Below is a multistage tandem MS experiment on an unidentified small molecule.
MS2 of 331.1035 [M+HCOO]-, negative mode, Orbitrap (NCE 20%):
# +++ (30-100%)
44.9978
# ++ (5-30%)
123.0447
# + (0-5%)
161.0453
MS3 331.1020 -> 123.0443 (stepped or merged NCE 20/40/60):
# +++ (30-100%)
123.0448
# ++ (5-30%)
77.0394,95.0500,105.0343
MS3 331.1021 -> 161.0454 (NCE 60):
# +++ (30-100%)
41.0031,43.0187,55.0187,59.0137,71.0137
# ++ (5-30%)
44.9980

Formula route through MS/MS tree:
C14H19O9- -(C7H12O7)-> C7H7O2-
C14H19O9- -(C8H10O4)-> C6H9O5-
Predicted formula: C13H18O7. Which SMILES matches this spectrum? OCc1ccc(OC2OC(CO)C(O)C(O)C2O)cc1. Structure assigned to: Gastrodin.
